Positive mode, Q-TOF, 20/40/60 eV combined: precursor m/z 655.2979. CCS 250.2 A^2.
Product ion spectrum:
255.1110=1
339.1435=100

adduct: [2M+Na]+
neutral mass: 316.1535
formula: C16H20N4O3
precursor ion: C32H40N8NaO6+
fragments: 339.1435 C16H20N4NaO3+
smiles: Cc1nc(C2(NC(=O)c3noc4c3CCCCC4)CCC2)no1
